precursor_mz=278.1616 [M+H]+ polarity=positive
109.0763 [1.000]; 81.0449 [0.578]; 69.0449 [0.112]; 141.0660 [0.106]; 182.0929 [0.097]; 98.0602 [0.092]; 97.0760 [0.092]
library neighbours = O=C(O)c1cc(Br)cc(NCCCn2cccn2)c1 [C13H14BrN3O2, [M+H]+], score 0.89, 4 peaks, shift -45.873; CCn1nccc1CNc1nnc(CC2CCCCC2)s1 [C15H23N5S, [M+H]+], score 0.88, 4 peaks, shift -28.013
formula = C13H19N5O2
fragments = 182.0929 C8H12N3O2+, 141.0660 C6H9N2O2+, 109.0763 C6H9N2+, 81.0449 C4H5N2+, 69.0449 C3H5N2+
rdbe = 7
smiles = CCn1nccc1CN1CCOCC1c1nc(C)no1
instrument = Bruker timsTOF Pro 2
collision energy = 40 eV
ccs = 160.7
